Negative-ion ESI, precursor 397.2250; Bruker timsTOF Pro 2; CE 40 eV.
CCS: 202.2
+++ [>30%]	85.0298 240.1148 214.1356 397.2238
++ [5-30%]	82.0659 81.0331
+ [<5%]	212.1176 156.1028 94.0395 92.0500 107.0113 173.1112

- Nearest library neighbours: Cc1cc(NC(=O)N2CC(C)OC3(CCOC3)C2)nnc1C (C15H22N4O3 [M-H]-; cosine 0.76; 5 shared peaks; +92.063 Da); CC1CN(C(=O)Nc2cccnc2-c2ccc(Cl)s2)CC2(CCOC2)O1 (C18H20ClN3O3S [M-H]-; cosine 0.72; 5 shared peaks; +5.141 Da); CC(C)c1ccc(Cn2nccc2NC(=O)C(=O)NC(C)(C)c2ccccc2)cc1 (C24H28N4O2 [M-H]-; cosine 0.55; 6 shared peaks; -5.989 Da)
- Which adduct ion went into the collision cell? [M-H]-
- Candidate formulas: C22H30N4O3 (+1.2 ppm), C22H30F4N2 (-5.6 ppm), C16H35ClN4O5 (+6.7 ppm); 58 CHNOPSFCl formulas within 10 ppm
- Best-fit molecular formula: C22H30N4O3
- 2D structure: CC1CN(C(=O)Nc2ccnn2Cc2ccc(C(C)C)cc2)CC2(CCOC2)O1
- Compound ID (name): 7-methyl-N-(1-{[4-(propan-2-yl)phenyl]methyl}-1H-pyrazol-5-yl)-2,6-dioxa-9-azaspiro[4.5]decane-9-carboxamide
